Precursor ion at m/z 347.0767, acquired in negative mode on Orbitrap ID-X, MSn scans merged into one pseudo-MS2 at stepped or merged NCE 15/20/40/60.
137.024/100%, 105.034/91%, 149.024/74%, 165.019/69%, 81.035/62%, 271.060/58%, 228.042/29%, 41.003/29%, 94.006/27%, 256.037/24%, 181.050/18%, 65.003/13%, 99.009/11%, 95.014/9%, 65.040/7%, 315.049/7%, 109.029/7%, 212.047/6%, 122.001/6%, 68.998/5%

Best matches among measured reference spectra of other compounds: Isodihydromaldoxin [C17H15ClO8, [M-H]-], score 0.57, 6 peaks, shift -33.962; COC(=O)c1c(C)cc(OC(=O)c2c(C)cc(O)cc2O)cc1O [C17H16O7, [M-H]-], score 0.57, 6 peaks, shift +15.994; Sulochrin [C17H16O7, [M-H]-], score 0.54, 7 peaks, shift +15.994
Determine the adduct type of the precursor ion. [M-H]-
Monoisotopic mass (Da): 348.0845
What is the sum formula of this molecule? C17H16O8
Precursor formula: C17H15O8-
To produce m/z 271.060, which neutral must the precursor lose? C2H4O3
Into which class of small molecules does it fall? Benzenoids > Benzene and substituted derivatives > Diphenylethers
What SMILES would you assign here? COC(=O)c1c(O)cc(C)cc1Oc1c(OC)cc(O)cc1C(=O)O
